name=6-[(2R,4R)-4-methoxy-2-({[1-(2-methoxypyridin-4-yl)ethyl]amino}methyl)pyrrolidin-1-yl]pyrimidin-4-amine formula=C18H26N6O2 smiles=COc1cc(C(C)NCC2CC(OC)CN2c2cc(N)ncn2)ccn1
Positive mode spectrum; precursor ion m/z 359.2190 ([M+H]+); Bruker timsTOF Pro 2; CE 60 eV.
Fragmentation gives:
> 81.0458=27 C4H5N2+
> 108.0566=30 C5H6N3+
> 135.0672=100 C6H7N4+
> 148.0877=37 C8H10N3+
> 151.0621=35 C6H7N4O+
> 175.0985=37 C9H11N4+
> 180.1139=89 C9H14N3O+
> 207.1248=49 C10H15N4O+
